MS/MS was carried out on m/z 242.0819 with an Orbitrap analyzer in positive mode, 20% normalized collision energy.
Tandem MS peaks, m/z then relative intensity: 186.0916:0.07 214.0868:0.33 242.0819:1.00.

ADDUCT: [M+H]+
FORMULA: C14H11NO3
SMILES: CC1(C)C(=O)NC2=C1C(=O)C(=O)c1ccccc12
